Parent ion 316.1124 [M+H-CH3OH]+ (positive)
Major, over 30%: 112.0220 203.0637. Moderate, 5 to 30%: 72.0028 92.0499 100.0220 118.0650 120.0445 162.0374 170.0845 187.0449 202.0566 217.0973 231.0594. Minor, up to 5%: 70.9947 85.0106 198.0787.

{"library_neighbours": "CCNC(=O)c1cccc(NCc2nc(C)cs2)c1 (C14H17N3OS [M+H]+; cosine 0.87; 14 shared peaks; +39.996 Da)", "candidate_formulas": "C10H21N9OS2 (+0.8 ppm), C17H21N3O3S (+2.8 ppm), C13H27ClFNO4S (-5.8 ppm), C12H25ClF2N3O2P (-7.9 ppm), C14H22F5NOS (-8.3 ppm); 72 CHNOPSFCl formulas within 10 ppm", "formula": "C17H21N3O3S", "precursor_ion": "C16H18N3O2S+", "rdbe": "9", "groups": "amide, methoxy, aniline nitrogen, benzene ring, morpholine, thiazole", "smiles": "COC1CN(C(=O)c2cccc(NCc3nc(C)cs3)c2)CCO1", "instrument": "Bruker timsTOF Pro 2", "collision_energy": "40 eV", "ccs": "169.7"}
